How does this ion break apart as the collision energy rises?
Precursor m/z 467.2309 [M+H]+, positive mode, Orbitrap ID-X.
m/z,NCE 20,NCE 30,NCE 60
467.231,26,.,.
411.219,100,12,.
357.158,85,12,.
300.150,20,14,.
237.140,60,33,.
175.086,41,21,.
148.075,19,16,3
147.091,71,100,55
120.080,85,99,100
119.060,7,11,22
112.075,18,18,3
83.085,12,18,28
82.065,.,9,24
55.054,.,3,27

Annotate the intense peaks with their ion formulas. 357.158 C16H18FN8O+, 300.150 C17H19FN3O+, 237.140 C13H18FN2O+, 175.086 C10H11N2O+, 112.075 C6H10NO+, 83.085 C6H11+, 82.065 C5H8N+, 55.054 C4H7+
Elemental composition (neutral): C23H27FN8O2
Which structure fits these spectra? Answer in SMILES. n1nnn2nc(N3CCC(C(=O)Nc4ccc(F)c(NC(=O)C5CCCCC5)c4)CC3)ccc12
